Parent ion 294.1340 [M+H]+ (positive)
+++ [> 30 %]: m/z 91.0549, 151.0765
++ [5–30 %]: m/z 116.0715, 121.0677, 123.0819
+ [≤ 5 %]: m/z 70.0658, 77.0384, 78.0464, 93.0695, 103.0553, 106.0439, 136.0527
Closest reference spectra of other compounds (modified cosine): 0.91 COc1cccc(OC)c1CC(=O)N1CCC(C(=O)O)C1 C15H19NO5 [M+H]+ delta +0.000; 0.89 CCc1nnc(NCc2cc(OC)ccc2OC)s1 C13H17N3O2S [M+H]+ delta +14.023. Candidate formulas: C15H19NO5 (+1.4 ppm), C12H20FNO6 (-2.5 ppm), C16H15N5O (-3.2 ppm), C13H24FNOS2 (-5.5 ppm), C8H16FN7O4 (+6.6 ppm); 22 CHNOPSFCl formulas within 10 ppm. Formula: C15H19NO5. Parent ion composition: C15H20NO5+. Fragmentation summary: 151.0765 C9H11O2+, 121.0677 C8H9O+, 91.0549 C7H7+. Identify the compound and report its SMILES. COc1cccc(OC)c1CC(=O)N1CCCC1C(=O)O. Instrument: Bruker timsTOF Pro 2. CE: 40 eV. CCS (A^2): 162.7.
